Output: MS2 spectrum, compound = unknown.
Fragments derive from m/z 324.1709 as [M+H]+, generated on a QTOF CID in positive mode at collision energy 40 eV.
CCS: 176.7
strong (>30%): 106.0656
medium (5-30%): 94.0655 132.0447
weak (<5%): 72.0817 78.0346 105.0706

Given [M+H]+, one obtains M = 324.1709 - 1.0073 = 323.1636 Da.
Formula: C19H21N3O2, +0.8 ppm, RDBE 11 (one of 29 candidates at 10 ppm).
Key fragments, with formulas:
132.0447 C8H6NO+, loss of C11H16N2O
106.0656 C7H8N+, loss of C12H14N2O2
94.0655 C6H8N+, loss of C13H14N2O2
78.0346 C5H4N+, loss of C14H18N2O2
Substructure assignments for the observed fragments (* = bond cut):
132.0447 *COc1ccc(C#N)cc1
106.0656 *CCc1ccccn1
94.0655 *Cc1ccccn1
78.0346 *c1ccccn1
This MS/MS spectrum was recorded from CCCN(CCc1ccccn1)C(=O)COc1ccc(C#N)cc1, which has the formula C19H21N3O2.
